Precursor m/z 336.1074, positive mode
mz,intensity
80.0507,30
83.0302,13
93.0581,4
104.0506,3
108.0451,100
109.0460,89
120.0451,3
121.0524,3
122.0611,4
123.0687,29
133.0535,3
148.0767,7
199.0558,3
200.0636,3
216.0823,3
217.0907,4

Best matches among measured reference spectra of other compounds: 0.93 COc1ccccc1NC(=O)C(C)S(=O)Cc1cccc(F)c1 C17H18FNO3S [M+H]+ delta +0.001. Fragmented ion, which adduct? [M+H]+. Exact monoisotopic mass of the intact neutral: 335.0991. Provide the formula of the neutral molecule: C17H18FNO3S. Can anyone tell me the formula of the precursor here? C17H19FNO3S+. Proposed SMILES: COc1ccccc1NC(=O)C(C)S(=O)Cc1ccccc1F. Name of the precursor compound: 2-[(2-fluorophenyl)methanesulfinyl]-N-(2-methoxyphenyl)propanamide. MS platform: Bruker timsTOF Pro 2. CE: 60 eV. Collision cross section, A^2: 170.0.
